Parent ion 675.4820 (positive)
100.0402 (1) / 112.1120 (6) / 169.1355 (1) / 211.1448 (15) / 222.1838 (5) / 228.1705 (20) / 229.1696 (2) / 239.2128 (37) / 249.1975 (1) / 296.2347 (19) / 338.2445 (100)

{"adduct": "[2M+H]+", "neutral_mass": "337.2365", "formula": "C18H31N3O3", "fragments": "338.2445 C18H32N3O3+; 296.2347 C16H30N3O2+; 239.2128 C14H27N2O+; 228.1705 C11H22N3O2+; 211.1448 C11H19N2O2+", "smiles": "N(C(=O)CC1CCCC1)C1CCC(CNC(=O)CNC(C)=O)CC1", "name": "2-acetamido-N-{[(1r,4r)-4-(2-cyclopentylacetamido)cyclohexyl]methyl}acetamide", "instrument": "Bruker timsTOF Pro 2", "collision_energy": "40 eV", "ccs": "267.7"}
